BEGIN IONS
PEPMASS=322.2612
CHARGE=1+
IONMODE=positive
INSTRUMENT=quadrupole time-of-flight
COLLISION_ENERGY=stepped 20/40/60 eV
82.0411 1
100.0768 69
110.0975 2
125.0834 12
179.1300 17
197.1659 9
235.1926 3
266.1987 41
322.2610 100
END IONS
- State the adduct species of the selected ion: [M+H]+
- Neutral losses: C4H8 (butene) to 266.1987
- Identify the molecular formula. C17H31N5O
- Top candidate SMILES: CC(C)(C)n1ncnc1CN1CCCC(CN2CCOCC2)C1
- What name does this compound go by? 4-({1-[(1-tert-butyl-1H-1,2,4-triazol-5-yl)methyl]piperidin-3-yl}methyl)morpholine
